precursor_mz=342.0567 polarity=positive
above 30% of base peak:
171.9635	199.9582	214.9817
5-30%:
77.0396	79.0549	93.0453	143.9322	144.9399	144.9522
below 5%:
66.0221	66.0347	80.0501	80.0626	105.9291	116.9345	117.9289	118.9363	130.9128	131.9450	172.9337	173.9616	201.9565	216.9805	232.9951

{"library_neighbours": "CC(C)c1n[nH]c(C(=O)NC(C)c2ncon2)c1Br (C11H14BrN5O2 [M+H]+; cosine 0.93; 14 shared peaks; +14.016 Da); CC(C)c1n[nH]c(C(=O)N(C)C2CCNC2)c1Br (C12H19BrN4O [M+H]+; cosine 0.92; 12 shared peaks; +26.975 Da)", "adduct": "[M+H]+", "formula": "C12H16BrN5O2", "rdbe": "7", "groups": "amide; pyrazole; aryl bromide", "smiles": "Cc1nc(CN(C)C(=O)c2[nH]nc(C(C)C)c2Br)no1", "name": "4-bromo-N-methyl-N-[(5-methyl-1,2,4-oxadiazol-3-yl)methyl]-3-(propan-2-yl)-1H-pyrazole-5-carboxamide", "instrument": "Bruker timsTOF Pro 2", "collision_energy": "60 eV", "ccs": "168.2"}
